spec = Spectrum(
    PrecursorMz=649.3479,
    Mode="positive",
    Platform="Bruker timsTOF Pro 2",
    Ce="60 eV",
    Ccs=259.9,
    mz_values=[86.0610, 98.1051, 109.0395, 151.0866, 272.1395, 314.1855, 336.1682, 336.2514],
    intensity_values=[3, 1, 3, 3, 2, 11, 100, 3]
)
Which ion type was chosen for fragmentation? [2M+Na]+. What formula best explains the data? C18H23N3O2. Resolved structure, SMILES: Cc1ccc2c(c1)OC(C)CN2C(=O)c1cnn(C(C)C)c1C. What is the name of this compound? 2,7-dimethyl-4-[5-methyl-1-(propan-2-yl)-1H-pyrazole-4-carbonyl]-3,4-dihydro-2H-1,4-benzoxazine.
